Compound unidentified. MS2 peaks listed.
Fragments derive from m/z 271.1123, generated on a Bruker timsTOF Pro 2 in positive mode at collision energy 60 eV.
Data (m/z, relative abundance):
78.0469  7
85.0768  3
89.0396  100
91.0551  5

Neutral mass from [M+H]+: 271.1123 - 1.0073 = 270.1050 Da.
Accurate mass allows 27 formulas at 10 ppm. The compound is C12H18N2O3S (+4.5 ppm, 5 rings plus double bonds).
Product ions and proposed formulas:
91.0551 C7H7+, loss of C5H12N2O3S; benzyl/tropylium
89.0396 C7H5+, loss of C5H14N2O3S
85.0768 C4H9N2+, loss of C8H10O3S
78.0469 C6H6+, loss of C6H13N2O3S
Likely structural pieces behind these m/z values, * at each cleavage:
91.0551 *Cc1cccc(*)c1
89.0396 *Cc1cccc(*)c1
85.0768 *N1CCC(N)C1
78.0469 *c1cccc(*)c1
Matched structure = (3S)-1-[3-(methoxymethyl)benzenesulfonyl]pyrrolidin-3-amine, C12H18N2O3S, COCc1cccc(S(=O)(=O)N2CCC(N)C2)c1
